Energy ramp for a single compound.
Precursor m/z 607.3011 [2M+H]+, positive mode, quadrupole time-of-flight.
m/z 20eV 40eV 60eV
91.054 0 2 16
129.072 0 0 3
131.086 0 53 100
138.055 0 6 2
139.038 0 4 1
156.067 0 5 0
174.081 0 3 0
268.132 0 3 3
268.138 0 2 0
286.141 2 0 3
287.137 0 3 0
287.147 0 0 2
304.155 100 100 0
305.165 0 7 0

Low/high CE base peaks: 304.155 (C17H22NO4+) / 131.086 (C10H11+).
{"formula": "C17H21NO4", "smiles": "O=C(NC1CC(c2ccccc2)C1)C1=CC(O)C(O)C(O)C1"}
